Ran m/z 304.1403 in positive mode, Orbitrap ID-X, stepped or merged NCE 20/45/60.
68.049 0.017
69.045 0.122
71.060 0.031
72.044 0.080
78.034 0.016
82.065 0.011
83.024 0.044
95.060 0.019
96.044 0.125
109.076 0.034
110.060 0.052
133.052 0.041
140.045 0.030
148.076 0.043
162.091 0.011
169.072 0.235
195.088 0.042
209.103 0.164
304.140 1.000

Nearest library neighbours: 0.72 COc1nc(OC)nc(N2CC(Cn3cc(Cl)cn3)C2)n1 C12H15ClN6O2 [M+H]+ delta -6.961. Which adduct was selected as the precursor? [M+H]+. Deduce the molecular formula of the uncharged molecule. C14H17N5O3. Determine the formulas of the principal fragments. 209.103 C9H13N4O2+; 169.072 C6H9N4O2+; 96.044 C5H6NO+. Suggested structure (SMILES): n1c(OC)nc(OC)nc1N1CC(COc2cccnc2)C1. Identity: 2,4-dimethoxy-6-{3-[(pyridin-3-yloxy)methyl]azetidin-1-yl}-1,3,5-triazine.
